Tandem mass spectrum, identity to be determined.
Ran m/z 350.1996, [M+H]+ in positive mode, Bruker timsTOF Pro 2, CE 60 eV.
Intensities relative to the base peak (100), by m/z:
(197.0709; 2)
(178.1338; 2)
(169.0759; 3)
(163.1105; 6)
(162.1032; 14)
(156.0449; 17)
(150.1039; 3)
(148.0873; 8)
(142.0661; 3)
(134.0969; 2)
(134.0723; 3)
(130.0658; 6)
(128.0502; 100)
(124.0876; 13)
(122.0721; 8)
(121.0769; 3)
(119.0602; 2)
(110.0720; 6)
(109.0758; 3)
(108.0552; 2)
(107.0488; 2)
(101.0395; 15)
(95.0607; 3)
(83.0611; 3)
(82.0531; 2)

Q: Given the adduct [M+H]+, what is the neutral mass? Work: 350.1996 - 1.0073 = 349.1923 Da.
Considering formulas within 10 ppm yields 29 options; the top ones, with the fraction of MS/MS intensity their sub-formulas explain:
C18H28N3O2P +1.2 ppm, 98%
C17H24FN5O2 +2.6 ppm, 98%
C17H27N5OS -3.7 ppm, 98%
C20H23N5O +5.9 ppm, 99%
Fragment-based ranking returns C20H23N5O; error = +5.9 ppm, RDBE = 12.
Fragment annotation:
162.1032 C9H12N3+, loss of C11H12N2O
156.0449 C10H6NO+, loss of C10H18N4
148.0873 C8H10N3+, loss of C12H14N2O
130.0658 C9H8N+, loss of C11H16N4O
128.0502 C9H6N+, loss of C11H18N4O
124.0876 C6H10N3+, loss of C14H14N2O
122.0721 C6H8N3+, loss of C14H16N2O
Fragments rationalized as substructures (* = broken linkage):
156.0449 *C(=O)c1cnc2ccccc2c1
130.0658 *c1cnc2ccccc2c1
128.0502 *c1cnc2ccccc2c1
It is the C20H23N5O compound drawn as C(=O)(NC1CCCN(c2cc(C)nn2C)C1)c1cnc2ccccc2c1.
